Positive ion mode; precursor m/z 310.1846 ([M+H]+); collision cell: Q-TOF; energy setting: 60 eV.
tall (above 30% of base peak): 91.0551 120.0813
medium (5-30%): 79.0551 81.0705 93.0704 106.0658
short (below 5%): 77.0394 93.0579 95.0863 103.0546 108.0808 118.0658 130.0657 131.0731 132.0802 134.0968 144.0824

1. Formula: C17H27NO2S
2. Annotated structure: CC1(C)CCCC(CNc2ccccc2CS(C)(=O)=O)C1
3. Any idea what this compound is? N-[(3,3-dimethylcyclohexyl)methyl]-2-(methanesulfonylmethyl)aniline
